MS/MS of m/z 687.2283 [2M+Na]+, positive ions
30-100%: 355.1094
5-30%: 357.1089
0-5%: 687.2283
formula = C17H20N2O3S
instrument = Bruker timsTOF Pro 2
collision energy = 20 eV
ccs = 251.4
